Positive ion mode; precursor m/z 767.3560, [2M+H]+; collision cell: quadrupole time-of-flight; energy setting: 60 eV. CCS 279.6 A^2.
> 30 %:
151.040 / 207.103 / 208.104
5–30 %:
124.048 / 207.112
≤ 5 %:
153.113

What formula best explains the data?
C22H25NO5
Key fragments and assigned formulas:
207.103 C12H15O3+; 151.040 C8H7O3+
Suggested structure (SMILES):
O=C(O)C1(NC(=O)c2ccc(OCC(C)C)c(OC)c2)Cc2ccccc2C1
